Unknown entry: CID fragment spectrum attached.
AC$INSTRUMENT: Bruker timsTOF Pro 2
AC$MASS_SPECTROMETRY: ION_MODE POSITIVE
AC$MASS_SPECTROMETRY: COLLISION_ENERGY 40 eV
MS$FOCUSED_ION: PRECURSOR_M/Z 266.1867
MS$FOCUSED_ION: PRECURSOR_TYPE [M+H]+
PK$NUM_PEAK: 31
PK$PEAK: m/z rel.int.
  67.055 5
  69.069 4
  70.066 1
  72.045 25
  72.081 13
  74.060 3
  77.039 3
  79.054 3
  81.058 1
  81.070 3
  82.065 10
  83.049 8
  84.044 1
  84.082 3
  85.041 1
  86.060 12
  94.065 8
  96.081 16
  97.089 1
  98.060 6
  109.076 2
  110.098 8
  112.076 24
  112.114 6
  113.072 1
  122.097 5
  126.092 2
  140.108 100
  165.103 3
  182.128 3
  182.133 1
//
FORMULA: C14H23N3O2
SMILES: CC(C)(C)c1nc(CN2CCOCC3(CC3)C2)no1
